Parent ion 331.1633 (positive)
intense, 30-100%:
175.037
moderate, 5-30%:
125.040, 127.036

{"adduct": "[M+H]+", "formula": "C16H21F3N2O2", "groups": "amide; secondary amine; benzene ring; pyrrolidine; trifluoromethyl", "smiles": "CC(C)Oc1ccc(CNC(=O)C2CCNC2)c(C(F)(F)F)c1", "instrument": "Bruker timsTOF Pro 2", "collision_energy": "60 eV", "ccs": "184.4"}
